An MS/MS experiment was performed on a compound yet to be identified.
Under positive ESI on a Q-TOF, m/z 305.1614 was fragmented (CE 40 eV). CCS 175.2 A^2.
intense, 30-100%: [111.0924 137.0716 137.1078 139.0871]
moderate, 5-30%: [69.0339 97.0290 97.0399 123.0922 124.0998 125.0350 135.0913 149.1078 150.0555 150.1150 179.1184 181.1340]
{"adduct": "[M+H]+", "formula": "C15H20N4O3", "smiles": "Cc1nn(C)c(C)c1C1OCCC1C(=O)Nc1cnoc1C", "name": "(2S,3S)-N-(5-methyl-1,2-oxazol-4-yl)-2-(1,3,5-trimethyl-1H-pyrazol-4-yl)oxolane-3-carboxamide"}
